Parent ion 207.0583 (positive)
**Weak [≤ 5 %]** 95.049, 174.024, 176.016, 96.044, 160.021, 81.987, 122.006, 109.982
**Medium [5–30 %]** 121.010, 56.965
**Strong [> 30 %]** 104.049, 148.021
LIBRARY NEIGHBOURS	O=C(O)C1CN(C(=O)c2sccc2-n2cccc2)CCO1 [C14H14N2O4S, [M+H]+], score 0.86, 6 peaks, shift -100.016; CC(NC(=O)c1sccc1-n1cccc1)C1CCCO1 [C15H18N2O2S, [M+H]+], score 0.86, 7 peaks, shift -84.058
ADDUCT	[M+H]+
CANDIDATE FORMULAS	C9H12ClFO2 (+0.2 ppm), C8H12FO3P (+1.0 ppm), C10H10N2OS (-1.7 ppm), C4H9F3N2O4 (-2.0 ppm), C5H10F4N2S (+4.6 ppm); 6 CHNOPSFCl formulas within 5 ppm
FORMULA	C10H10N2OS
FRAGMENTS	176.016 C9H6NOS+; 174.024 C9H6N2S+; 148.021 C8H6NS+
SMILES	c1cccn1-c1ccsc1C(=O)NC
INSTRUMENT	Orbitrap ID-X
COLLISION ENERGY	NCE 60%
